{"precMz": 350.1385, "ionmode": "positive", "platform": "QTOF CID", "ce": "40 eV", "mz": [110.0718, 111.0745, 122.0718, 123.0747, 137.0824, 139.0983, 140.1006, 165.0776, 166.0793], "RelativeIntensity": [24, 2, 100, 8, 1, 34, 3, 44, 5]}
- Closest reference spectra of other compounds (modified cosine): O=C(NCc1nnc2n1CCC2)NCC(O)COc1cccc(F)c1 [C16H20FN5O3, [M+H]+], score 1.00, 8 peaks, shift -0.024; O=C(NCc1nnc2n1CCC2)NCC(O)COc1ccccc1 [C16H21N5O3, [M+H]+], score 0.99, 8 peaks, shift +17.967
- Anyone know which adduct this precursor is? [M+H]+
- Enter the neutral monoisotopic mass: 349.1306
- Chemical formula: C16H20ClN5O2
- Identify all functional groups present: urea, benzene ring, aryl chloride
- Structure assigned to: 1-[2-(3-chlorophenoxy)propyl]-3-({5H,6H,7H-pyrrolo[2,1-c][1,2,4]triazol-3-yl}methyl)urea
- Suggested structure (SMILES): CC(CNC(=O)NCc1nnc2n1CCC2)Oc1cccc(Cl)c1
